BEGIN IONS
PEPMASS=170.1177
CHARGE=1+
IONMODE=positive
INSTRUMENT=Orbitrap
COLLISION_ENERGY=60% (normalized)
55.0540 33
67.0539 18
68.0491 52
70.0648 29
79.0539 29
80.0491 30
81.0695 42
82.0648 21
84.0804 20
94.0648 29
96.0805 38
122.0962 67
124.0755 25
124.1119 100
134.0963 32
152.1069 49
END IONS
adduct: [M+H]+
neutral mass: 169.1103
formula: C9H15NO2
diagnostic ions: 70.0648 = pyrrolinium (proline/pyrrolidine immonium)
smiles: O=C(O)C1CC2CCCCN2C1
